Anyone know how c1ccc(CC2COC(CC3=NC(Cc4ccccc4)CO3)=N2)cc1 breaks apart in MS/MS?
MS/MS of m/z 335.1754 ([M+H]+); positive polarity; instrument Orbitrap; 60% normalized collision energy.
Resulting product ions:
- over 30%: 117.070
- 5 to 30%: 202.086, 91.054, 134.096, 86.023, 115.054
- up to 5%: 68.997, 201.102
